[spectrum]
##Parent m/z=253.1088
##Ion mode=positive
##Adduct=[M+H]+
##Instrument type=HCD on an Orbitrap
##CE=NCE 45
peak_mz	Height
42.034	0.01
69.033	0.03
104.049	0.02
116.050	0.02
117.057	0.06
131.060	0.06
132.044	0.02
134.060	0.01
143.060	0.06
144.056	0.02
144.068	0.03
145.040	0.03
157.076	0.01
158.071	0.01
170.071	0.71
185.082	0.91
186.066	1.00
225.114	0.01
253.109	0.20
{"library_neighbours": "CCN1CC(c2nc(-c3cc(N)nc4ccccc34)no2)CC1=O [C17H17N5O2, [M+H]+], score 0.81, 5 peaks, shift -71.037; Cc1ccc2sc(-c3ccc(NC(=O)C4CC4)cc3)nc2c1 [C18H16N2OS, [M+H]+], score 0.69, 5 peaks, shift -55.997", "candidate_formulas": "C6H14ClFN8 (+0.5 ppm), C14H12N4O (+1.6 ppm), C12H17N2O2P (-4.9 ppm); 7 CHNOPSFCl formulas within 5 ppm", "formula": "C14H12N4O", "fragments": "185.082 C10H9N4+; 145.040 C8H5N2O+; 143.060 C9H7N2+; 131.060 C8H7N2+", "smiles": "c1cc(-c2noc(C3CC3)n2)cc(-n2ccnc2)c1"}
